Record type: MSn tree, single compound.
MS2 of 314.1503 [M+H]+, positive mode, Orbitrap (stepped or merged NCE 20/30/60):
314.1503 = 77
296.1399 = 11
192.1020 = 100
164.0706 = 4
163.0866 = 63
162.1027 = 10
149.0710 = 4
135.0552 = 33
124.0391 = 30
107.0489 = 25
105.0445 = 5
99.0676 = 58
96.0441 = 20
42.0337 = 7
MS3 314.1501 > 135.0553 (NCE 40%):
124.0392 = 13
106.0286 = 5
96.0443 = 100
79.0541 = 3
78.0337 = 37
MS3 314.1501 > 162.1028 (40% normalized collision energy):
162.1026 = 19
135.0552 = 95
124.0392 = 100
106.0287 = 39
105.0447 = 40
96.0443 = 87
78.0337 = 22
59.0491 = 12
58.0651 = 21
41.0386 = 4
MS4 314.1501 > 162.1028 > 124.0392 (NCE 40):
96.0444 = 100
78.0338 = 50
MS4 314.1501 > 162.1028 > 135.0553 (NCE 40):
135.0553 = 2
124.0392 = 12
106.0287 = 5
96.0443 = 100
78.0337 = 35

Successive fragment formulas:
C17H20N3O3+ -(C10H13NO2)-> C7H7N2O+
C17H20N3O3+ -(C8H8O3)-> C9H12N3+
Formula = C17H19N3O3
Smiles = O=C(COc1ccccc1)NCCCNC(=O)c1ccccn1
